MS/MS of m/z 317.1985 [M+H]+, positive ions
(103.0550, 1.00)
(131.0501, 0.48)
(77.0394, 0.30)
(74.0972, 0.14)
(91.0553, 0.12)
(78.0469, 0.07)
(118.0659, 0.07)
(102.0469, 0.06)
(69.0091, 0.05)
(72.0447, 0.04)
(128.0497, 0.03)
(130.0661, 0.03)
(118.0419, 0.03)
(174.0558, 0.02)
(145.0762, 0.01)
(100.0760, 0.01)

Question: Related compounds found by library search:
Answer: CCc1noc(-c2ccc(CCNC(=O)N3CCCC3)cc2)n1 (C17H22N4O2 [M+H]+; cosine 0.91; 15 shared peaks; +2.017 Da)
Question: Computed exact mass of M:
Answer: 316.1899
Question: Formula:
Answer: C17H24N4O2
Question: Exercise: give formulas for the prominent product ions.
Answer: 131.0501 C9H7O+, 103.0550 C8H7+, 77.0394 C6H5+
Question: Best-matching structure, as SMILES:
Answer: CCc1noc(-c2ccc(CCNC(=O)N(CC)CC)cc2)n1
Question: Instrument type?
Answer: Bruker timsTOF Pro 2
Question: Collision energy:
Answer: 60 eV
Question: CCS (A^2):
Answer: 180.0
